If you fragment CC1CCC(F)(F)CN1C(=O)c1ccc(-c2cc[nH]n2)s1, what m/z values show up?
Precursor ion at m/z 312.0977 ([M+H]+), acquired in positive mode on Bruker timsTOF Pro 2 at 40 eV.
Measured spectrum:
177.012; 100 C8H5N2OS+ / 162.074; 3 C7H10F2NO+ / 149.016; 6 C7H5N2S+ / 122.008; 3 / 121.011; 8 / 105.045; 3 / 99.061; 4 C6H8F+
